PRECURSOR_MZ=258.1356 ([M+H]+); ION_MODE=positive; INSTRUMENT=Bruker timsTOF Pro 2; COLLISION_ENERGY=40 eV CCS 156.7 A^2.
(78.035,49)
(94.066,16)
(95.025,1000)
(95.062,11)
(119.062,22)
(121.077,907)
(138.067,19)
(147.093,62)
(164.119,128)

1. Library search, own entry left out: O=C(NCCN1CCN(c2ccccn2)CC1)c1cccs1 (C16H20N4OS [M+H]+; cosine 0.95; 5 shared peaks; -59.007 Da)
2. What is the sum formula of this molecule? C13H15N5O
3. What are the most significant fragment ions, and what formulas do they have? 164.119 C9H14N3+; 147.093 C9H11N2+; 121.077 C7H9N2+; 95.025 C4H3N2O+; 78.035 C5H4N+
4. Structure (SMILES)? O=C(c1cn[nH]c1)N1CCN(c2ccccn2)CC1
